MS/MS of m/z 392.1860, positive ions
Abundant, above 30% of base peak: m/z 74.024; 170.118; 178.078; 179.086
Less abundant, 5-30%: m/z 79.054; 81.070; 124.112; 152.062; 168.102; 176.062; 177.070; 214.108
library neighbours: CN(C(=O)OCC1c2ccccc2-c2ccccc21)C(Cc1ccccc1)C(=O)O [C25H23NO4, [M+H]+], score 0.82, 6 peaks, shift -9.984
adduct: [M+H]+
formula: C24H25NO4
groups: carboxylic acid, carbamate, benzene ring, pyrrolidine
smiles: N1(C(=O)OCC2c3ccccc3-c3ccccc32)C(C(=O)O)CC2CCCCC21
instrument: Orbitrap ID-X, MSn scans merged into one pseudo-MS2
collision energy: stepped or merged NCE 15/20/40/60
